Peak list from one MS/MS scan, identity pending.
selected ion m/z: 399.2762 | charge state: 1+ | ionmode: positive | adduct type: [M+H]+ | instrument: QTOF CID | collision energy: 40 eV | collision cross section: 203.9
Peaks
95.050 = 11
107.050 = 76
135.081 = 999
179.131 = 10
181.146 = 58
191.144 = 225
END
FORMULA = C23H34N4O2
GROUPS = amide; benzene ring; piperidine
SMILES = CCc1nc(C2CCN(C(=O)C(C)(C)c3ccc(OCC(C)C)cc3)CC2)n[nH]1
